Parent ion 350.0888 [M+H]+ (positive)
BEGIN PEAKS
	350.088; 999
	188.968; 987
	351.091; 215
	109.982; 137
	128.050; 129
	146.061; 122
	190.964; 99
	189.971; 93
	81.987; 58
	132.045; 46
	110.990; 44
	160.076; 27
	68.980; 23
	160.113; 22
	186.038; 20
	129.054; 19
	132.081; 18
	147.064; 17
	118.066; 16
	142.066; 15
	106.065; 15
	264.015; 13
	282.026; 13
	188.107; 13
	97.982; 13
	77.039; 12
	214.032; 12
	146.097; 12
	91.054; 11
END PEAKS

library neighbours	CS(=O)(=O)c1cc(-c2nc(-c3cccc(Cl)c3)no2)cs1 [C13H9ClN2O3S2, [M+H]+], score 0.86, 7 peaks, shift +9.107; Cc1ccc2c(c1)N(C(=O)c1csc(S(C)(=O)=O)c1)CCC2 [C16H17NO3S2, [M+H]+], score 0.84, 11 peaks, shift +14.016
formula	C17H19NO3S2
fragments	188.968 C6H5O3S2+; 146.061 C9H8NO+; 128.050 C9H6N+; 109.982 C5H2OS+; 81.987 C4H2S+
smiles	CC1CCCN(C(=O)c2csc(S(C)(=O)=O)c2)c2ccccc21
name	1-(5-methanesulfonylthiophene-3-carbonyl)-5-methyl-2,3,4,5-tetrahydro-1H-1-benzazepine
instrument	Bruker timsTOF Pro 2
collision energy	stepped 20/40/60 eV
ccs	177.8
